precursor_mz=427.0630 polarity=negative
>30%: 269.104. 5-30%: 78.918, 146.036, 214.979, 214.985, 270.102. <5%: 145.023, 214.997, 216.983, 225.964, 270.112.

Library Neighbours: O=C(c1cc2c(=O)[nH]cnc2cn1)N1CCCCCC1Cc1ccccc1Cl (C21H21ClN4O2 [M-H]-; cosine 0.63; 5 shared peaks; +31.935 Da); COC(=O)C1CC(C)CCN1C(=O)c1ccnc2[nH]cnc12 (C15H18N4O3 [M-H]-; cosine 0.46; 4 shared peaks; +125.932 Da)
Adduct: [M+HCOO]-
Formula: C15H19BrN4O3
Fragments: 269.104 C14H13N4O2-, 146.036 C7H4N3O-, 78.918 Br-
Smiles: CCc1noc(C)c1CNC(=O)NCc1cc(Br)cnc1OC
Instrument: Bruker timsTOF Pro 2
Collision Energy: 40 eV
Ccs: 204.7
